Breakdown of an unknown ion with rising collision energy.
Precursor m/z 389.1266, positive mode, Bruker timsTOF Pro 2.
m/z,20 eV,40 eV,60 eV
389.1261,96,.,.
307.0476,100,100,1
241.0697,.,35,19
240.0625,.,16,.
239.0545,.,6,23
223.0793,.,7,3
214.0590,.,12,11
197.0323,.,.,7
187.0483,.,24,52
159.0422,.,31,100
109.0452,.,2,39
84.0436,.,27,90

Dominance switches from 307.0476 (C10H10F3N4O2S+) to 159.0422 (C8H6F3+) across the collision energy range.
adduct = [M+H]+
fragments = 307.0476 C10H10F3N4O2S+, 159.0422 C8H6F3+
formula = C16H19F3N4O2S
name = N-(1-cyclohexyl-1H-1,2,4-triazol-3-yl)-2-methyl-4-(trifluoromethyl)benzene-1-sulfonamide
smiles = Cc1cc(C(F)(F)F)ccc1S(=O)(=O)Nc1ncn(C2CCCCC2)n1
